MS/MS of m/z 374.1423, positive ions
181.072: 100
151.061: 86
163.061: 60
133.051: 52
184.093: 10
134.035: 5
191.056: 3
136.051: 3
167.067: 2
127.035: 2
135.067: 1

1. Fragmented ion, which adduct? [M+H]+
2. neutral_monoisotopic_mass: 373.1350
3. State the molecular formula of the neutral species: C18H17F2N5O2
4. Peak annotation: 184.093 C10H12F2N+, 163.061 C7H7N4O+, 151.061 C6H7N4O+, 134.035 C6H4N3O+, 133.051 C6H5N4+
5. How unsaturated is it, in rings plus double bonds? 12
6. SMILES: Cn1ncc2c(=O)n(CC(=O)N3CCC(c4c(F)cccc4F)C3)cnc21
7. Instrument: Orbitrap ID-X
8. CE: NCE 60
